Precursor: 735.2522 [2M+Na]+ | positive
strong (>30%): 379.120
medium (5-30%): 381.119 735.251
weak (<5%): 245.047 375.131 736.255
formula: C18H20N4O2S
precursor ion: C36H40N8NaO4S2+
rdbe: 11
smiles: COc1ccccc1C(C)N(C)C(=O)c1csc(-c2cnn(C)c2)n1
name: N-[1-(2-methoxyphenyl)ethyl]-N-methyl-2-(1-methyl-1H-pyrazol-4-yl)-1,3-thiazole-4-carboxamide
instrument: Bruker timsTOF Pro 2
collision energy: 20/40/60 eV combined
ccs: 268.0
